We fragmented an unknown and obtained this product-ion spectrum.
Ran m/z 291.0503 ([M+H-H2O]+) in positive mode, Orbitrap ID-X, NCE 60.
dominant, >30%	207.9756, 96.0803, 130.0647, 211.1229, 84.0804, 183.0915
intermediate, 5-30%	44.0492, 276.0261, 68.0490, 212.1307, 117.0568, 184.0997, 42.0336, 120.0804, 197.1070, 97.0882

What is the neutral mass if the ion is [M+H-H2O]+? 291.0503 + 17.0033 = 308.0536 Da.
The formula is C14H17BrN2O (+3.8 ppm, RDBE 7).
Given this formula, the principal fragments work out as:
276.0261 C13H13BrN2+, loss of a methyl radical (CH3)
211.1229 C14H15N2+, loss of hydrogen bromide (BrH)
207.9756 C9H7BrN+, loss of C5H9N
183.0915 C12H11N2+, loss of C2H5Br
130.0647 C9H8N+, loss of C5H8BrN; indolylmethyl (quinolinium)
96.0803 C6H10N+, loss of C8H6BrN
84.0804 C5H10N+, loss of C9H6BrN
68.0490 C4H6N+, loss of C10H10BrN
44.0492 C2H6N+, loss of C12H10BrN
Interpreted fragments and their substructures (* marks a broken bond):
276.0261 *C(c1c[nH]c2ccc(Br)cc12)C1CCCN1*
211.1229 *c1ccc2[nH]cc(C(*)C3CCCN3C)c2c1
207.9756 *C(*)c1c[nH]c2ccc(Br)cc12
96.0803 *C(*)C1CCCN1C
The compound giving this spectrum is (S)-(5-bromo-1H-indol-3-yl)((R)-1-methylpyrrolidin-2-yl)methanol, C14H17BrN2O, SMILES CN1CCCC1C(O)c1c[nH]c2ccc(Br)cc12.
